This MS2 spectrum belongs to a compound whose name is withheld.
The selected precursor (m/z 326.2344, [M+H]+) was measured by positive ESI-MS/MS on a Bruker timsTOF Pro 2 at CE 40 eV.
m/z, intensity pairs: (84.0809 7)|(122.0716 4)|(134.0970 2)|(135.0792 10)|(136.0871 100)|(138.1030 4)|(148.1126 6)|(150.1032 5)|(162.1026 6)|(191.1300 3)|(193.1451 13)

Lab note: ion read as [M+H]+, so M = 326.2344 - 1.0073 = 325.2271 Da.
With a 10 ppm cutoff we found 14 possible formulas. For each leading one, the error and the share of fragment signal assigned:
C19H27N5 +1.5 ppm, 100%
C16H28FN5O -2.0 ppm, 100%
C18H32ClN3 -4.2 ppm, 87%
C16H31N5S -8.9 ppm, 100%
Candidate C19H27N5 preferred (+1.5 ppm, RDBE 9); candidates such as C16H31N5S achieve the same coverage only with more heteroatom kinds.
Fragment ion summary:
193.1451 C10H17N4+, loss of C9H11N
162.1026 C9H12N3+, loss of C10H16N2
150.1032 C8H12N3+, loss of C11H16N2
148.1126 C10H14N+, loss of C9H14N4
136.0871 C7H10N3+, loss of C12H18N2
135.0792 C7H9N3+, loss of C12H19N2
84.0809 C5H10N+, loss of C14H18N4
Observed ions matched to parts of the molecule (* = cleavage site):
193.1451 *Cc1cnc(N2CCN(C)CC2)nc1
148.1126 *CN(CC)c1ccccc1C
136.0871 *c1ncc(CN(*)CC)cn1
135.0792 *c1ncc(CN(*)CC)cn1
Answer: C19H27N5, CCN(Cc1cnc(N2CCN(C)CC2)nc1)c1ccccc1C
